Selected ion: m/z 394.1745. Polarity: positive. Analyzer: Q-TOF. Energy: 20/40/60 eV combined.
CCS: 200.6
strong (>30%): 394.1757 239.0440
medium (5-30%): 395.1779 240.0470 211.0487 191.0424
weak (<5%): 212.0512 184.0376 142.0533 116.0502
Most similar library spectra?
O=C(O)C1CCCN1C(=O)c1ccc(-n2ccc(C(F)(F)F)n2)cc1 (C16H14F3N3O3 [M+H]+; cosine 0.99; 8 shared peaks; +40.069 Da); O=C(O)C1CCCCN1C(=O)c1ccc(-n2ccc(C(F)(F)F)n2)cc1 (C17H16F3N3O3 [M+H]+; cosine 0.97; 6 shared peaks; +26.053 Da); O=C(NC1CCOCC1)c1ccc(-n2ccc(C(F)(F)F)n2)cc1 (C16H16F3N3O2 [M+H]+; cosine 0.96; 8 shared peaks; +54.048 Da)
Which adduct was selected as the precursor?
[M+H]+
Determine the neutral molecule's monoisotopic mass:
393.1664
Formula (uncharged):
C20H22F3N3O2
For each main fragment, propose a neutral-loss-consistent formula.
239.0440 C11H6F3N2O+, 211.0487 C10H6F3N2+
Compute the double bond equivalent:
10
Structure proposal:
O=C(c1ccc(-n2ccc(C(F)(F)F)n2)cc1)N1CCC2(CCOCC2)CC1
